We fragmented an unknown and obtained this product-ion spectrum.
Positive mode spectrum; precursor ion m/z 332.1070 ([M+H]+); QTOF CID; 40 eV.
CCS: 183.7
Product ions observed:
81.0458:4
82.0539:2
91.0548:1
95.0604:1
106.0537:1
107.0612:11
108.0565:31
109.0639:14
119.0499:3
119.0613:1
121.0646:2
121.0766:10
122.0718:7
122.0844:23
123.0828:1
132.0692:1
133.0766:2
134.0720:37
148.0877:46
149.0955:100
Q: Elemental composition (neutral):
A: C16H17N3O3S
Q: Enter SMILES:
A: O=S(=O)(Nc1cnc(CC2CC2)nc1)c1ccc2c(c1)COC2
